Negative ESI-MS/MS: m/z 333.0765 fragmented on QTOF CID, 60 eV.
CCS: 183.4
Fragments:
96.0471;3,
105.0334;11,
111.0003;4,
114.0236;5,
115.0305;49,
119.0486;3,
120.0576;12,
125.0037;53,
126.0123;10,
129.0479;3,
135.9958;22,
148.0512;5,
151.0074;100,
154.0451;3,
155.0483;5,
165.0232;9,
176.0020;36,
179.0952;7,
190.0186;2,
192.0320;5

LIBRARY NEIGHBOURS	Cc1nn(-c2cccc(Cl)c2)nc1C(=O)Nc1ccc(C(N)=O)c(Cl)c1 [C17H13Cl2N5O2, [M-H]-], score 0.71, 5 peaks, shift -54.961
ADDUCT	[M-H]-
FORMULA	C15H15ClN4O3
RDBE	10
SMILES	c1(Cl)cccc(-n2nc(C)c(C(=O)N(CC(=O)O)C3CC3)n2)c1
